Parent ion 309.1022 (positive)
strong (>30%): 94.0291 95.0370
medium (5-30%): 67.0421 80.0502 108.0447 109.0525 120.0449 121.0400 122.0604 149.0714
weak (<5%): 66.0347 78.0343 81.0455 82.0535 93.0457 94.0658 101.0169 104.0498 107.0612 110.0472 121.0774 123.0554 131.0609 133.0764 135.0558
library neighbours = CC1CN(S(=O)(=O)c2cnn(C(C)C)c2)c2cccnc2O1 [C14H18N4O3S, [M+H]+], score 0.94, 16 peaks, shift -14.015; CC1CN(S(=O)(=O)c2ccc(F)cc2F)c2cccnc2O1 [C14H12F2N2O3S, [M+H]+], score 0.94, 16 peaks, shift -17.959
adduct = [M+H]+
formula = C13H16N4O3S
fragments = 149.0714 C8H9N2O+; 122.0604 C7H8NO+; 121.0400 C6H5N2O+; 120.0449 C7H6NO+; 108.0447 C6H6NO+; 94.0291 C5H4NO+; 80.0502 C5H6N+; 67.0421 C4H5N+
groups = sulfonamide, pyridine, imidazole
smiles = C1(C)CN(S(=O)(=O)c2cn(C)c(C)n2)c2cccnc2O1
name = 1,2-dimethyl-4-({3-methyl-1H,2H,3H-pyrido[2,3-b][1,4]oxazin-1-yl}sulfonyl)-1H-imidazole
instrument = Bruker timsTOF Pro 2
collision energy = 60 eV
ccs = 168.0
